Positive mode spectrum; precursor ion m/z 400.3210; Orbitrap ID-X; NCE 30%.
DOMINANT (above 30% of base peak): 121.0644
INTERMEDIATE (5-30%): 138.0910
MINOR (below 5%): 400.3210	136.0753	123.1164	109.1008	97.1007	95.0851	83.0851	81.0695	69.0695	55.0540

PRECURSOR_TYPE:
[M+H]+
Which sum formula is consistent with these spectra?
C26H41NO2
Which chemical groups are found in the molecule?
amide; methoxy; benzene ring; long alkyl chain
Any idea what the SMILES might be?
CCCCCC=CCC=CCCCCCCCC(=O)NCc1cccc(OC)c1
Common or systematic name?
(9Z,12Z)-N-(3-Methoxybenzyl)Octadeca-9,12-Dienamide
